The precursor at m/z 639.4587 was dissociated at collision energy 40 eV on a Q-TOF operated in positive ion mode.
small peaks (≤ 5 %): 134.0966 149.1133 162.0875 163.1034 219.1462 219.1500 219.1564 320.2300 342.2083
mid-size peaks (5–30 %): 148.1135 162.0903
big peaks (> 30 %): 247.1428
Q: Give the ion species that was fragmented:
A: [2M+H]+
Q: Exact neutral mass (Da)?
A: 319.2260
Q: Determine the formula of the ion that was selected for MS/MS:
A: C36H59N6O4+
Q: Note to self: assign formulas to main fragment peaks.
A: 247.1428 C14H19N2O2+; 219.1500 C13H19N2O+; 162.0903 C10H12NO+; 148.1135 C10H14N+
Q: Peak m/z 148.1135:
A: C10H14N+
Q: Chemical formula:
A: C18H29N3O2
Q: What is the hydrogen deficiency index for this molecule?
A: 6
Q: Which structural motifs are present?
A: amide, aniline nitrogen, benzene ring
Q: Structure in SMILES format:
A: C(=O)(c1cccc(NC(C)C)c1)N(CC)CC(=O)NC(C)(C)C
Q: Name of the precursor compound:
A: N-tert-butyl-2-(N-ethyl-1-{3-[(propan-2-yl)amino]phenyl}formamido)acetamide
